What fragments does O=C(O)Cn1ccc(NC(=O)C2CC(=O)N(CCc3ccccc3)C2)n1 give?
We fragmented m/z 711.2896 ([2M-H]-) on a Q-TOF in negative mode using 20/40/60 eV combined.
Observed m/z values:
HIGH:
355.141 [C18H19N4O4-]
MID:
127.051 [C5H7N2O2-]; 207.089 [C9H11N4O2-]; 231.114 [C13H15N2O2-]
LOW:
311.152 [C17H19N4O2-]; 214.088 [C13H12NO2-]
Ion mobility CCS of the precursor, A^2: 256.6
